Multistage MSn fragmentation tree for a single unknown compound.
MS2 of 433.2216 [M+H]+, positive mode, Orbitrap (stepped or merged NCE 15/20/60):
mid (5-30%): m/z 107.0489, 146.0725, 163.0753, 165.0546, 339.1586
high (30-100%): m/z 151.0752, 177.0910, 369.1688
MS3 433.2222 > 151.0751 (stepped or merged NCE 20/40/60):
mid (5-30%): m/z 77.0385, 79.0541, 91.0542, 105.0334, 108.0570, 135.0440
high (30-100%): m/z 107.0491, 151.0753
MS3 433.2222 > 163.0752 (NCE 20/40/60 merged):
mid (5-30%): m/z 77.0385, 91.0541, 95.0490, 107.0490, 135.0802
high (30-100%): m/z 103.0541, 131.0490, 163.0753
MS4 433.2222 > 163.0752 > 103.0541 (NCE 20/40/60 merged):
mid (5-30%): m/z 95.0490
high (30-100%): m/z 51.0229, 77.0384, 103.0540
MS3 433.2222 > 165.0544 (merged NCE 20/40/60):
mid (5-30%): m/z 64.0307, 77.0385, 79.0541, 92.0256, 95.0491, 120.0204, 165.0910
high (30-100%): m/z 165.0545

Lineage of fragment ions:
C24H33O7+ -(C15H22O5)-> C9H11O2+
C24H33O7+ -(C14H22O5)-> C10H11O2+ -(C2H4O2)-> C8H7+
C24H33O7+ -(C15H24O4)-> C9H9O3+
1. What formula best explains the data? C24H32O7
2. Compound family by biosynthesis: Shikimates and Phenylpropanoids > Lignans
3. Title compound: Niranthin
4. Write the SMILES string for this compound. C1Oc2cc(CC(COC)C(COC)Cc3ccc(OC)c(OC)c3)cc(OC)c2O1
5. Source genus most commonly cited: Phyllanthus
